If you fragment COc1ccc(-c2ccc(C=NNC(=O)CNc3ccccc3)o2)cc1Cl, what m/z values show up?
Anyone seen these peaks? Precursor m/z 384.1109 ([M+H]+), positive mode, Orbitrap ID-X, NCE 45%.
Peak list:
384.113:4 356.080:18 256.108:94 242.092:4 229.085:9 228.077:100 215.105:8 200.082:13 188.082:12 187.074:22 186.078:7 141.010:20 113.015:6
